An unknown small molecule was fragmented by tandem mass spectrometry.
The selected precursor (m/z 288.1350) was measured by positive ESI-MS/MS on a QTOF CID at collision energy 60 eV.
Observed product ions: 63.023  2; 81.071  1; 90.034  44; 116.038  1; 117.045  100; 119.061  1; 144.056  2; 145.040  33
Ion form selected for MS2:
[M+H]+
Formula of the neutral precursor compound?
C15H17N3O3
Structure, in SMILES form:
O=C(NC1CCC(C(=O)O)CC1)c1cc2cccnc2[nH]1
